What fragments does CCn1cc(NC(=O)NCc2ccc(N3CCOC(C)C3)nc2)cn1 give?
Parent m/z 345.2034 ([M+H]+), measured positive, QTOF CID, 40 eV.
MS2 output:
Intermediate (5-30%): 120.0815 138.0668 [C6H8N3O+] 190.0977 [C10H12N3O+] 150.1030 [C8H12N3+] 216.1133 [C12H14N3O+] 208.1450 [C11H18N3O+] 133.0766 [C8H9N2+] 134.0837 [C8H10N2+] | Dominant (>30%): 176.0826 [C9H10N3O+] 191.1183 [C11H15N2O+] 234.1245 [C12H16N3O2+]
Collision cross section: 195.2
